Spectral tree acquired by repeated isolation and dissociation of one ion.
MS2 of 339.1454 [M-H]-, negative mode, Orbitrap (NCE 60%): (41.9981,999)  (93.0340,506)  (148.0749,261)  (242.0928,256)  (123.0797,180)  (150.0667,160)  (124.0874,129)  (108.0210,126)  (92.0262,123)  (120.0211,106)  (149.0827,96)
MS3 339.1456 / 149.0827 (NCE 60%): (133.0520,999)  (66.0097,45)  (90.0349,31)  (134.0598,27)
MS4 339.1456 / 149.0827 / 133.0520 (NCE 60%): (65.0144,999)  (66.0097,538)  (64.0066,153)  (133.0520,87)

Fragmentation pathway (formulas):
C18H19N4O3-, minus C11H10O3 gives C7H9N4-, minus CH4 gives C6H5N4-
1. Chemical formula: C18H20N4O3
2. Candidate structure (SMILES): C#CCCOc1ccc(C(=O)Nc2c(C(N)=O)n[nH]c2C(C)C)cc1
